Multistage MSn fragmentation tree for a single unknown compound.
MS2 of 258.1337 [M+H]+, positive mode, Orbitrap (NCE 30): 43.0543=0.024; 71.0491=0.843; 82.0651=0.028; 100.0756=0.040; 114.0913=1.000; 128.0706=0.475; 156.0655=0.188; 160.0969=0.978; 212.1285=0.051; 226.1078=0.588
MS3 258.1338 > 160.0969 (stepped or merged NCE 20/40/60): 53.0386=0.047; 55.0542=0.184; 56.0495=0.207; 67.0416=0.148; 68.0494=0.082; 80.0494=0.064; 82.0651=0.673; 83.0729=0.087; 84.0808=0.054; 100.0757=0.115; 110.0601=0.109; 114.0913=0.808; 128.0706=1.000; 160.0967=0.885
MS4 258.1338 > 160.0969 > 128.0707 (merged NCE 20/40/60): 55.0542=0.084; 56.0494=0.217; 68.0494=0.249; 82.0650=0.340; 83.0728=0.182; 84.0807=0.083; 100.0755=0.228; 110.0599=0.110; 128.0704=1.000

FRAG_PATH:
C12H20NO5+ -(C5H6O2)-> C7H14NO3+ -(CH4O)-> C6H10NO2+
1. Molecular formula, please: C12H19NO5
2. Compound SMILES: COCC1(C(=O)O)CCCN1C(=O)C1CCCO1
